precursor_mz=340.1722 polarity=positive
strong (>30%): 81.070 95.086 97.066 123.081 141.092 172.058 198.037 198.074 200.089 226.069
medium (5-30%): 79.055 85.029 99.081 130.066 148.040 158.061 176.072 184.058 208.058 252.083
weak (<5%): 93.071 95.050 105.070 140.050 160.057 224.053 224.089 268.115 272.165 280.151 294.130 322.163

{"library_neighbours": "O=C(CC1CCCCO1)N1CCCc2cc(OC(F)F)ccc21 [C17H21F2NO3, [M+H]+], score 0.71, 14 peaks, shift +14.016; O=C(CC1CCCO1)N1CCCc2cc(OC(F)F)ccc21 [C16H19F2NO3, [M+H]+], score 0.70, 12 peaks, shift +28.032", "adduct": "[M+H]+", "formula": "C18H23F2NO3", "rdbe": "7", "smiles": "O=C(CCC1CCCCO1)N1CCCc2cc(OC(F)F)ccc21", "name": "1-[6-(difluoromethoxy)-1,2,3,4-tetrahydroquinolin-1-yl]-3-(oxan-2-yl)propan-1-one", "instrument": "Bruker timsTOF Pro 2", "collision_energy": "40 eV", "ccs": "181.6"}
